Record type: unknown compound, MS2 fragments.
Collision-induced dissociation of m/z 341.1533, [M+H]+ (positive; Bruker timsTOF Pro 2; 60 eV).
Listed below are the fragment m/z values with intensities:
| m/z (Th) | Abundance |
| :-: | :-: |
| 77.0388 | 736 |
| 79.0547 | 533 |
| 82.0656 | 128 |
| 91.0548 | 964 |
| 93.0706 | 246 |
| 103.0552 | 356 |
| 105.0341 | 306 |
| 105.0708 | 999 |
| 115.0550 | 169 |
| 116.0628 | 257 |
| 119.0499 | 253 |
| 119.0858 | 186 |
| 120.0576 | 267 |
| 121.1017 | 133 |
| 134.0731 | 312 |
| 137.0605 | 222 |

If [M+H]+ is correct, the neutral compound is 341.1533 - 1.0073 = 340.1460 Da.
We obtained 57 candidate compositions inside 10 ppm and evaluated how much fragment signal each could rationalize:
C14H18F2N6O2 +0.3 ppm, 100%
C16H24N2O4S +1.0 ppm, 100%
C15H22FN4O2P -1.2 ppm, 100%
No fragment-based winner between C16H24N2O4S and C14H18F2N6O2; C16H24N2O4S is assigned (+1.0 ppm, RDBE 6).
Assign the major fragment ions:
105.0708 C8H9+, loss of C8H16N2O4S
103.0552 C8H7+, loss of C8H18N2O4S
91.0548 C7H7+, loss of C9H18N2O4S
79.0547 C6H7+, loss of C10H18N2O4S
77.0388 C6H5+, loss of C10H20N2O4S; phenyl
Product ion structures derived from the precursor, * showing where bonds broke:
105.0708 *c1ccc(*)c(C)c1C
103.0552 *c1ccc(*)c(C)c1C
It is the C16H24N2O4S compound drawn as CCOc1ccc(S(=O)(=O)N2CCC(C(N)=O)CC2)c(C)c1C.
